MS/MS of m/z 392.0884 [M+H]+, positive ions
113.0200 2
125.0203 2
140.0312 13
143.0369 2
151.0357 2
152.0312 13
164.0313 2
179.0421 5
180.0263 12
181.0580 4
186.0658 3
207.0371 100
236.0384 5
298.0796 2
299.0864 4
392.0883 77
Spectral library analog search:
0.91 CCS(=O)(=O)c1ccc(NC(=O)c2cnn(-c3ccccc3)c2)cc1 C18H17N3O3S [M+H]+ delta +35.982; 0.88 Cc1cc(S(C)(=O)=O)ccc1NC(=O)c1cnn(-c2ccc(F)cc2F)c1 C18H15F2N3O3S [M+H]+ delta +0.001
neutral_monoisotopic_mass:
391.0802
Which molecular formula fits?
C18H15F2N3O3S
Annotated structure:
CCS(=O)(=O)c1ccc(NC(=O)c2cnn(-c3ccc(F)cc3F)c2)cc1
Which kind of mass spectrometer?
Bruker timsTOF Pro 2
Which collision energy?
stepped 20/40/60 eV
CCS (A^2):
185.7
